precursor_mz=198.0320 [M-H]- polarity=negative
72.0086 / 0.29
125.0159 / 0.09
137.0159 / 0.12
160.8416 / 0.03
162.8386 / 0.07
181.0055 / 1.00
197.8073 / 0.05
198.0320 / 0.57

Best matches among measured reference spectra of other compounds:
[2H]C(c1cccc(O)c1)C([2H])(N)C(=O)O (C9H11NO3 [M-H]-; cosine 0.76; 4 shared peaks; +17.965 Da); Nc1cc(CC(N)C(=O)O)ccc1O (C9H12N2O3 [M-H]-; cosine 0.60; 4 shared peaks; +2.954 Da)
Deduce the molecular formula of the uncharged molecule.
C9H10ClNO2
Neutral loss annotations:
H3N (ammonia) to 181.0055
What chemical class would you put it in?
Organic acids and derivatives > Carboxylic acids and derivatives > Amino acids, peptides, and analogues
What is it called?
Fenclonine
Top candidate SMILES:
NC(Cc1ccc(Cl)cc1)C(=O)O
Which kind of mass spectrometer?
Orbitrap ID-X
Which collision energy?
NCE 20/30/60 merged
